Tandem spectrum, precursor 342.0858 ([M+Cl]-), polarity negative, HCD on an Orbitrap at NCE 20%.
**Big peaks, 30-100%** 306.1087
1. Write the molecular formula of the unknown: C12H19F2N3O2S
2. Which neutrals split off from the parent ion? ClH (hydrogen chloride) to 306.1087
3. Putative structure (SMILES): CC(C)n1cc(S(=O)(=O)NC2CCC(F)(F)CC2)cn1
